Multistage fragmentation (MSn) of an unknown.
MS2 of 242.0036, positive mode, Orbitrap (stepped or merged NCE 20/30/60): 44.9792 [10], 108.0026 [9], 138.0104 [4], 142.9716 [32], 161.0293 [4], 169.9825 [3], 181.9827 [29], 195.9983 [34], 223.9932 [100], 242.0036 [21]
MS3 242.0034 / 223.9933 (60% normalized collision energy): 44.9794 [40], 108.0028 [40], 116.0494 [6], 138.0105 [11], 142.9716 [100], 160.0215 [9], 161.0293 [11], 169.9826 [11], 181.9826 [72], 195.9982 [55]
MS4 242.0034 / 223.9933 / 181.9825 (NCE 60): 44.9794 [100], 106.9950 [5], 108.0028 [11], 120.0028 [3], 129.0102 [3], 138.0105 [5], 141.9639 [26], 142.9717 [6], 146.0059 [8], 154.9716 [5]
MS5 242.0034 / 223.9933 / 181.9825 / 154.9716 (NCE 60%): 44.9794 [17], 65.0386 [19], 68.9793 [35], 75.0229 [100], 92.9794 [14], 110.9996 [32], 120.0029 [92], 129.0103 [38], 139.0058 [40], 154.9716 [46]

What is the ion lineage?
C10H9ClNO2S+, minus H2O gives C10H7ClNOS+, minus C2H2O gives C8H5ClNS+, minus CHN gives C7H4ClS+
Determine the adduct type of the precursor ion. [M+H]+
Formula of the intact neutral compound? C10H8ClNO2S
Propose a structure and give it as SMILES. O=C(O)CCc1nc2cc(Cl)ccc2s1
